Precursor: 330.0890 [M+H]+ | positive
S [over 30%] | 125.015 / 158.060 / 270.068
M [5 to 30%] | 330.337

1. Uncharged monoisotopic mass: 329.0819
2. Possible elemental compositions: C18H16ClNO3 (-0.4 ppm), C13H13F2N3O5 (-1.8 ppm), C11H16ClN7OS (-2.5 ppm), C13H19ClF3NOS (-3.3 ppm), C15H17ClFNO4 (-3.9 ppm); 35 CHNOPSFCl formulas within 5 ppm
3. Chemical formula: C18H16ClNO3
4. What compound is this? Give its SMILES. CC(=O)CC1(O)C(=O)N(Cc2ccccc2Cl)c2ccccc21
5. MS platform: Orbitrap ID-X
6. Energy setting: 30% (normalized)
